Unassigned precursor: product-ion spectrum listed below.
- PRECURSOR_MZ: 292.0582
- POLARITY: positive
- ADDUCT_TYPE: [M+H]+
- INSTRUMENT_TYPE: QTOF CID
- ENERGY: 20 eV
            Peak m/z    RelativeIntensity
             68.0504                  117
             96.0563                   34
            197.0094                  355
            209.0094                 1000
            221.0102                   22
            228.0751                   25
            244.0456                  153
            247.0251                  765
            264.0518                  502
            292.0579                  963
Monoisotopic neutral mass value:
291.0499
Precursor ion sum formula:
C10H10ClF3N5+
Note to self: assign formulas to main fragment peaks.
209.0094 C7H5ClF3N2+, 197.0094 C6H5ClF3N2+, 96.0563 C4H6N3+
If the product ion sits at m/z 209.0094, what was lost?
C3H5N3
State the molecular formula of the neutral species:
C10H9ClF3N5
Top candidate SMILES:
FC(F)(F)c1cnc(NCCc2c[nH]nn2)c(Cl)c1
